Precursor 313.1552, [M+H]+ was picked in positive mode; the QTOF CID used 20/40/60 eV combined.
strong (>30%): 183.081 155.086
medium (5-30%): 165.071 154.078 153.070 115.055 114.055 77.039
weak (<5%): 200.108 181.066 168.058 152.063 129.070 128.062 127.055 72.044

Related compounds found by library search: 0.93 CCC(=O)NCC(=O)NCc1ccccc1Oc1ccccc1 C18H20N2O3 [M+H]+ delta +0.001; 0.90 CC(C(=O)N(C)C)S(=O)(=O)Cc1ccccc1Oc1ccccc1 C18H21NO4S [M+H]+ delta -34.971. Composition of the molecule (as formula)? C18H20N2O3. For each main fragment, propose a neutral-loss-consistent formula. 183.081 C13H11O+; 165.071 C13H9+; 155.086 C12H11+. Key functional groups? amide, benzene ring. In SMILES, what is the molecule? CC(=O)NCCC(=O)NCc1ccccc1Oc1ccccc1.
